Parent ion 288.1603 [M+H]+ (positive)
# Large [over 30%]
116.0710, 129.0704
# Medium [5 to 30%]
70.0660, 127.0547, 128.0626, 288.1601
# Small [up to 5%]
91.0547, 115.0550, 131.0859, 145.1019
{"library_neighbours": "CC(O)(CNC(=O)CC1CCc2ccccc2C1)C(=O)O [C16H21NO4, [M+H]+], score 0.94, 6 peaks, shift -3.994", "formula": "C17H21NO3", "diagnostic_ions": "91.0547 = benzyl/tropylium; 70.0660 = pyrrolinium (proline/pyrrolidine immonium)", "smiles": "O=C(O)C1CCCN1C(=O)CC1CCc2ccccc2C1", "instrument": "Bruker timsTOF Pro 2", "collision_energy": "stepped 20/40/60 eV", "ccs": "164.9"}
